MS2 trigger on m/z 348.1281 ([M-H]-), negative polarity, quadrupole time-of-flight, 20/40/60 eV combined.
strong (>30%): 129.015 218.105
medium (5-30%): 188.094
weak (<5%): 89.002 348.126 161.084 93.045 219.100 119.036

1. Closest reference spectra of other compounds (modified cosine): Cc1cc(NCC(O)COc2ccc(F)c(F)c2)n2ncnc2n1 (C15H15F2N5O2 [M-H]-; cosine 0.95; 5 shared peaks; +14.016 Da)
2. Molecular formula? C16H17F2N5O2
3. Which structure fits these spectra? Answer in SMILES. c1(OCC(O)CNc2cc(CC)nc3ncnn23)ccc(F)c(F)c1
4. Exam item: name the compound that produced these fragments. 1-(3,4-difluorophenoxy)-3-({5-ethyl-[1,2,4]triazolo[1,5-a]pyrimidin-7-yl}amino)propan-2-ol
